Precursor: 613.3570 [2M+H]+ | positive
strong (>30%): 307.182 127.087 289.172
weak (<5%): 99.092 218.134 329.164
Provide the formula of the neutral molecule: C17H23FN2O2. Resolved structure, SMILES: CN1CCC(N2CCC(O)(Cc3cccc(F)c3)CC2)C1=O. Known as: 3-{4-[(3-fluorophenyl)methyl]-4-hydroxypiperidin-1-yl}-1-methylpyrrolidin-2-one. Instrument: Bruker timsTOF Pro 2. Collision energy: 20/40/60 eV combined. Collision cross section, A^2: 234.6.
